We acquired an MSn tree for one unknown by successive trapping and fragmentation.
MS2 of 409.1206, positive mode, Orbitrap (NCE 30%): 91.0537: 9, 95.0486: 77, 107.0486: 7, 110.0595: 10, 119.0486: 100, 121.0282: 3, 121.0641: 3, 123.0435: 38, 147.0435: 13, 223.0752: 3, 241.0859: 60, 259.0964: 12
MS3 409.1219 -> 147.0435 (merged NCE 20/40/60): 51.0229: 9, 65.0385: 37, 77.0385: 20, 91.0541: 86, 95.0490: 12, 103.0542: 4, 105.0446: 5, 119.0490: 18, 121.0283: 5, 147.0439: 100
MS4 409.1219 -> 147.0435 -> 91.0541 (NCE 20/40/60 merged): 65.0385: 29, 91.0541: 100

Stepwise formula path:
C22H21N2O4S+ -(C13H14N2O2S)-> C9H7O2+ -(C2O2)-> C7H7+
ADDUCT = [M+H]+
FORMULA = C22H20N2O4S
SMILES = c1cccc(O)c1NC(=S)NC(=O)c1ccccc1OCCOc1ccccc1
